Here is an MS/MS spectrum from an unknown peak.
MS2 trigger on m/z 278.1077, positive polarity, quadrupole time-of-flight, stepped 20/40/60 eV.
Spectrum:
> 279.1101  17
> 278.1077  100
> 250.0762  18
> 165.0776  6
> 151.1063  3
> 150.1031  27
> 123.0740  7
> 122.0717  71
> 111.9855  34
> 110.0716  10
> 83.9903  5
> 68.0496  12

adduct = [M+H]+
neutral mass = 277.0997
precursor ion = C12H16N5OS+
fragments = 250.0762 C10H12N5OS+; 150.1031 C8H12N3+; 122.0717 C6H8N3+; 111.9855 C4H2NOS+; 110.0716 C5H8N3+
neutral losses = C2H4 (ethylene) to 250.0762
formula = C12H15N5OS
rdbe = 8
groups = amide; thiazole
smiles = Cn1c(CNC(=O)c2cscn2)nnc1C1CCC1
